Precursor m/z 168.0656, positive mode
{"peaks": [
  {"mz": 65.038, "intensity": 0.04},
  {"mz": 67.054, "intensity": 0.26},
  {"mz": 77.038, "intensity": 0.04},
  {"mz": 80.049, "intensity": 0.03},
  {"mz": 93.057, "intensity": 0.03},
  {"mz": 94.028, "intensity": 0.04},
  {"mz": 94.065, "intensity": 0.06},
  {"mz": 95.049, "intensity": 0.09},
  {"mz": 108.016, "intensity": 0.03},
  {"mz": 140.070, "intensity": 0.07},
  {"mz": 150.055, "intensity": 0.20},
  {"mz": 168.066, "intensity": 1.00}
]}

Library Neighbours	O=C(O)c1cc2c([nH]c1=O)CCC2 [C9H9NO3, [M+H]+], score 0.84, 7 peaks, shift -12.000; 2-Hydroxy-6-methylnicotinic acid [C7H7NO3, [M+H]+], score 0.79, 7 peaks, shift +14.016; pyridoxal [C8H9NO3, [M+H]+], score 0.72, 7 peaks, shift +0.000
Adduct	[M+H]+
Neutral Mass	167.0582
Formula	C8H9NO3
Rdbe	5
Smiles	CCc1c[nH]c(=O)c(C(=O)O)c1
Instrument	Orbitrap ID-X
Collision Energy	NCE 15/20/45/60 merged
